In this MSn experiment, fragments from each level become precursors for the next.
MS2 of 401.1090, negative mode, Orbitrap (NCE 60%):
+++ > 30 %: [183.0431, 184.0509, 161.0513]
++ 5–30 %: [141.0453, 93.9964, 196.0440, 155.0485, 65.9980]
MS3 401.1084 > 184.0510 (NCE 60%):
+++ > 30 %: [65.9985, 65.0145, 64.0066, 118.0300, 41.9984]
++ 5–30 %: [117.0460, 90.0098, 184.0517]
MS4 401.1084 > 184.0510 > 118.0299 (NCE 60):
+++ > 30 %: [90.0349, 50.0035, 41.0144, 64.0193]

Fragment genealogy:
C19H18FN4O3S- -(C9H12FNO2S)-> C10H6N3O-
Q: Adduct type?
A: [M-H]-
Q: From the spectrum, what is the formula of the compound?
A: C19H19FN4O3S
Q: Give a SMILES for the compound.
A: CNS(=O)(=O)c1cccc(C(C)NC(=O)c2cn[nH]c2-c2ccccc2F)c1
